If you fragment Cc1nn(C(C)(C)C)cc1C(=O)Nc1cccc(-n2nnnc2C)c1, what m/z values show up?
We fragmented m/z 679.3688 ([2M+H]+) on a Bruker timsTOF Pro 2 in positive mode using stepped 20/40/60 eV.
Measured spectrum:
109.0401:40 (C5H5N2O+)
148.0879:22 (C8H10N3+)
165.1026:18 (C9H13N2O+)
241.1074:30
256.1213:22
284.1265:32 (C13H14N7O+)
340.1883:100 (C17H22N7O+)
CCS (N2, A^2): 259.9
